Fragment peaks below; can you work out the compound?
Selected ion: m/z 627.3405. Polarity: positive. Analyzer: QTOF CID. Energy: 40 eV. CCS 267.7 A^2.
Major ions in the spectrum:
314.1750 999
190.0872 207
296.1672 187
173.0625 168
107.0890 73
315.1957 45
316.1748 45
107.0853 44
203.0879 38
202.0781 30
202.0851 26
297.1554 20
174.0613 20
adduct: [2M+H]+
formula: C19H23NO3
smiles: Cc1cc2cc(C(=O)NCC34CCCC(C3)OC4)oc2cc1C
